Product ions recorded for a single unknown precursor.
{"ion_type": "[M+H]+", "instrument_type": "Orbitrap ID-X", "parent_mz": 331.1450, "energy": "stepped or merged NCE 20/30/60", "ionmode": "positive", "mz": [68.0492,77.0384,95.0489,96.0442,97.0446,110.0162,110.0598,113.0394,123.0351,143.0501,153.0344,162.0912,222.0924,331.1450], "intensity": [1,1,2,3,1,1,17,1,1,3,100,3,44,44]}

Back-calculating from [M+H]+, 331.1450 - 1.0073 yields a neutral mass of 330.1377 Da.
Tolerance 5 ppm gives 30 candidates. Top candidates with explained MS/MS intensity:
C18H19FN2O3 -0.7 ppm, 100%
C11H16F2N8O2 +3.9 ppm, 100%
C15H20F2N2O4 -4.2 ppm, 100%
C18H19FN2O3 or C11H16F2N8O2? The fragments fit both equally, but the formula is C18H19FN2O3 (-0.7 ppm, RDBE 10).
What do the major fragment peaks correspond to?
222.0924 C12H13FNO2+, loss of C6H7NO
153.0344 C8H6FO2+, loss of C10H14N2O
110.0598 C6H8NO+, loss of C12H12FNO2
Rough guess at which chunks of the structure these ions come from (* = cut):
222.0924 *C1CCN(C(=O)c2ccc(OC)c(F)c2)C1
153.0344 *C(=O)c1ccc(OC)c(F)c1
110.0598 *Oc1ccc(C)cn1
Final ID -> COc1ccc(C(=O)N2CCC(Oc3ccc(C)cn3)C2)cc1F | C18H19FN2O3
